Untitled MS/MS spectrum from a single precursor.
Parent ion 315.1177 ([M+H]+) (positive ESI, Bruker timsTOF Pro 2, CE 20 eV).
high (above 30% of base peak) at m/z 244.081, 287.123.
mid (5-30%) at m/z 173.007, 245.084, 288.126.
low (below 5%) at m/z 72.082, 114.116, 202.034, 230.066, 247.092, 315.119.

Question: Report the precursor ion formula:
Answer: C14H20FN2O3S+
Question: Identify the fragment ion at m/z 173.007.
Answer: C7H6FO2S+
Question: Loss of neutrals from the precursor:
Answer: CO (carbon monoxide) to 287.123
Question: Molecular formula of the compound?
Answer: C14H19FN2O3S
Question: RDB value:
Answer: 6
Question: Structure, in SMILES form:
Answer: CCC1C(=O)NCCCN1S(=O)(=O)c1c(C)cccc1F
